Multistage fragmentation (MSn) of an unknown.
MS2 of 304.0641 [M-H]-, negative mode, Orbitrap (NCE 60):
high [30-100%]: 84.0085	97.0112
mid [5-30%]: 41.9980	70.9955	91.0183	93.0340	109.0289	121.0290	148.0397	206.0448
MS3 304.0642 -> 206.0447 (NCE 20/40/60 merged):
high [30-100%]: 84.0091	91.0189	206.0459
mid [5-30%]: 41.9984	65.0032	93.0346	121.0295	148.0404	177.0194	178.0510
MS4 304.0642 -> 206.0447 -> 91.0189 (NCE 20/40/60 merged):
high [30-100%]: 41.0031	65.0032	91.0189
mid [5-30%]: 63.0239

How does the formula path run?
C15H14NO4S- -(C5H6S)-> C10H8NO4- -(C4H5NO3)-> C6H3O-
Formula: C15H15NO4S
Smiles: Cc1ccsc1C(O)CNC(=O)c1ccc2c(c1)OCO2
